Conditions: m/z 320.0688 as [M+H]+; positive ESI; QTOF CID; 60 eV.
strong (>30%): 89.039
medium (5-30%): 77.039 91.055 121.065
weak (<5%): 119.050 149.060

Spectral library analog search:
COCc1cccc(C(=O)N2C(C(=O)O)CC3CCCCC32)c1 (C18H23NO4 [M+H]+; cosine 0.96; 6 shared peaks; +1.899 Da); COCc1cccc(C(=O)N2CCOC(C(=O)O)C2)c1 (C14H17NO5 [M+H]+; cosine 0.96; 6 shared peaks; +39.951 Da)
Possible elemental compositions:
C16H14ClNO4 (+1.2 ppm), C15H14NO5P (+1.8 ppm), C8H12F3N3O7 (-3.8 ppm), C14H11ClFN5O (-6.6 ppm); 74 CHNOPSFCl formulas within 10 ppm
Q: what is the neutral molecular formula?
C16H14ClNO4
Which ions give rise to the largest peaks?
149.060 C9H9O2+, 121.065 C8H9O+, 119.050 C8H7O+, 91.055 C7H7+, 89.039 C7H5+, 77.039 C6H5+
List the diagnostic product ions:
91.055 = benzyl/tropylium; 77.039 = phenyl
Please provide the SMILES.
O(C)Cc1cccc(C(=O)Nc2ccc(C(=O)O)c(Cl)c2)c1
Identified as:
2-chloro-4-[3-(methoxymethyl)benzamido]benzoic acid
